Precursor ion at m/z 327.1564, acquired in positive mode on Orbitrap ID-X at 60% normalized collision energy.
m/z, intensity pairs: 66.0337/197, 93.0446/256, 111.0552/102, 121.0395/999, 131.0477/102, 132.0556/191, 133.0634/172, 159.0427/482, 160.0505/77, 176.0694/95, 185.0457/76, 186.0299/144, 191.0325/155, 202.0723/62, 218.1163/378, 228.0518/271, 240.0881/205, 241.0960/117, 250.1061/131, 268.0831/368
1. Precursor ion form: [M+H]+
2. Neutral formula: C16H18N6O2
3. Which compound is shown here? 2-[7-(3-CYCLOPROPYL-1,2,4-OXADIAZOL-5-YL)-[1,2,4]TRIAZOLO[4,3-A]PYRIDIN-3-YL]-N-(PROPAN-2-YL)ACETAMIDE
4. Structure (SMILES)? n1oc(-c2ccn3c(CC(=O)NC(C)C)nnc3c2)nc1C1CC1
